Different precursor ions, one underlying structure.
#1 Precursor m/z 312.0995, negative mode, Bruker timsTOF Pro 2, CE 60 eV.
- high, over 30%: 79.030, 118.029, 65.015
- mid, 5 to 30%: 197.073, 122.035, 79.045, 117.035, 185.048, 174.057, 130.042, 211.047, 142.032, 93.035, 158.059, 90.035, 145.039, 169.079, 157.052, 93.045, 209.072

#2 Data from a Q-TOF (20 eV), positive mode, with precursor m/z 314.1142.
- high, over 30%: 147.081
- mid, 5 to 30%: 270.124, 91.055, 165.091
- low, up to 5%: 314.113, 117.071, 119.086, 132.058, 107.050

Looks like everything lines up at 313.1068 from 312.0995 as [M-H]-; 313.1069 from 314.1142 as [M+H]+ neutral.
Neutral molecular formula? C16H15N3O4. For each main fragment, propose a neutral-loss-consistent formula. from the [M+H]+ precursor, 270.124 C15H16N3O2+, 147.081 C10H11O+, 117.071 C9H9+, 91.055 C7H7+. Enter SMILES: COc1ccc(C2(NC(=O)c3cnc(C(=O)O)cn3)CC2)cc1.
